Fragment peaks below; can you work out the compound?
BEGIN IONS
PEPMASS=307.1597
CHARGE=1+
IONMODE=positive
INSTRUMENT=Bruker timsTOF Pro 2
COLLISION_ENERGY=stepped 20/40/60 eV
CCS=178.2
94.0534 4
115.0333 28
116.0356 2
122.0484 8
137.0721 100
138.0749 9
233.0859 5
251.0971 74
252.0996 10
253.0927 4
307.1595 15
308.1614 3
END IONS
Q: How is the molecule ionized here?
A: [M+H]+
Q: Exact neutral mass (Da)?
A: 306.1514
Q: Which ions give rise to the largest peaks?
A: 251.0971 C11H15N4OS+; 233.0859 C11H13N4S+; 137.0721 C7H9N2O+; 115.0333 C4H7N2S+
Q: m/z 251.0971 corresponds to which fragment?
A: C11H15N4OS+
Q: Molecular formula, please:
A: C15H22N4OS
Q: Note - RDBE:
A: 7
Q: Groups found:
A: amide; pyrazole; thiazole
Q: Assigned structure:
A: Cc1csc(NC(=O)c2cc(C(C)C)n(C(C)(C)C)n2)n1
